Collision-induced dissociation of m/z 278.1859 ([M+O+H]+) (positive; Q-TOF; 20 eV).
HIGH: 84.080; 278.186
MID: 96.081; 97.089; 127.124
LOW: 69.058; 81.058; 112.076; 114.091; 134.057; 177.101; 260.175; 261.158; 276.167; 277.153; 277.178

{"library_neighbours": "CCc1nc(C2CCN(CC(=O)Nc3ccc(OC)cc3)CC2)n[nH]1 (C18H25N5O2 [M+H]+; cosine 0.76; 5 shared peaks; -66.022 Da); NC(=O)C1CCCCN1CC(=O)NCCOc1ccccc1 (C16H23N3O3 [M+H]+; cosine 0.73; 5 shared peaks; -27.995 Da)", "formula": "C15H23N3O", "fragments": "97.089 C6H11N+; 96.081 C6H10N+; 84.080 C5H10N+", "groups": "amide, primary amine, tertiary amine, benzene ring, pyrrolidine", "smiles": "CN1CCC(CN(C)C(=O)c2ccc(CN)cc2)C1"}
